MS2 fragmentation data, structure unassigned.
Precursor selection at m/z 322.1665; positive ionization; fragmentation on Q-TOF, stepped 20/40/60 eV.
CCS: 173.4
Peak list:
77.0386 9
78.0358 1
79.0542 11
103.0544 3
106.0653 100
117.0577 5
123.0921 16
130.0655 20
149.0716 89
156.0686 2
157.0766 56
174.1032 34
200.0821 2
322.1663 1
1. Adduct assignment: [M+H]+
2. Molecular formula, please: C18H19N5O
3. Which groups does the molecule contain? urea, benzene ring, pyridine, pyrazole
4. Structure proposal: Cc1cccnc1CNC(=O)NCc1ccccc1-n1cccn1
